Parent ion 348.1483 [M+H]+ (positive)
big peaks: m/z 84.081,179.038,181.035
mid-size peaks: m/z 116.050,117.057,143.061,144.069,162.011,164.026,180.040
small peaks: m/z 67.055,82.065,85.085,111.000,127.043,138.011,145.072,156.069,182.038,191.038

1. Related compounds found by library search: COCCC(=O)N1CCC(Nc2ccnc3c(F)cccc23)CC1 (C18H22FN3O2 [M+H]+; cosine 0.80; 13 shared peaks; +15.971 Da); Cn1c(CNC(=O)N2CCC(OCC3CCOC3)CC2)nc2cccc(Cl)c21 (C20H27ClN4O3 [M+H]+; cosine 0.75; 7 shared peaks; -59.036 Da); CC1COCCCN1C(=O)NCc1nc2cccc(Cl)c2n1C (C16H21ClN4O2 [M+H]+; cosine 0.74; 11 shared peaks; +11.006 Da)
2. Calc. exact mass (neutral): 347.1401
3. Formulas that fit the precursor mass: C18H22ClN3O2 (+2.8 ppm), C12H22F4N3O2P (+7.0 ppm), C16H21ClF3N3 (+9.8 ppm); 65 CHNOPSFCl formulas within 10 ppm
4. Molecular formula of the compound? C18H22ClN3O2
5. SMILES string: COCCC(=O)N1CCC(Nc2ccnc3cc(Cl)ccc23)CC1
6. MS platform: Bruker timsTOF Pro 2
7. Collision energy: 60 eV
8. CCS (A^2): 176.1
